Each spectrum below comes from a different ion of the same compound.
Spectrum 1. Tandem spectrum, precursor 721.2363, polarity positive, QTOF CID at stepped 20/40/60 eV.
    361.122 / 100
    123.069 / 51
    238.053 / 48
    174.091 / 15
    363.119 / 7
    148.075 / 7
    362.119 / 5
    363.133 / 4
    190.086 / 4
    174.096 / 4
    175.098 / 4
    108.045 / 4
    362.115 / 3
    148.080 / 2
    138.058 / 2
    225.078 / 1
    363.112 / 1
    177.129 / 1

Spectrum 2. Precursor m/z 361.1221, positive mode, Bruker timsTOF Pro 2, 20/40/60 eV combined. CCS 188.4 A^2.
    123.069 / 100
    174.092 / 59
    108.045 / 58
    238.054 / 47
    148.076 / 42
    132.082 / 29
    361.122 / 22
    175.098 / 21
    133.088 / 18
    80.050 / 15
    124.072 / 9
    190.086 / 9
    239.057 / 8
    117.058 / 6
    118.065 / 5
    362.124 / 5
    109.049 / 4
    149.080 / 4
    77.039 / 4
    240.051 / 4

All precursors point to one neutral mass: 360.1145 from 721.2363 as [2M+H]+; 360.1148 from 361.1221 as [M+H]+.
Question: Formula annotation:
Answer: C18H20N2O4S
Question: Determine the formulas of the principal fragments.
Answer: from the [M+H]+ precursor, 238.054 C11H12NO3S+, 174.092 C11H12NO+, 148.076 C9H10NO+, 123.069 C7H9NO+, 108.045 C6H6NO+
Question: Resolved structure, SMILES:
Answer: c1(S(=O)(=O)Nc2ccccc2OC)ccc2c(c1)CCCN2C(C)=O
Question: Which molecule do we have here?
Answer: 1-acetyl-N-(2-methoxyphenyl)-1,2,3,4-tetrahydroquinoline-6-sulfonamide
